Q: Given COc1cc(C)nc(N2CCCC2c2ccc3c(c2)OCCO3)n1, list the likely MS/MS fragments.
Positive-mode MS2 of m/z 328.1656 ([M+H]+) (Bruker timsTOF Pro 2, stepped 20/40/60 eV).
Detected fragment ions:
115.0548 11
117.0704 15
118.0417 10
123.0559 10
149.0602 9
152.0825 9
174.0682 16
189.0917 41
192.1138 64
328.1664 100
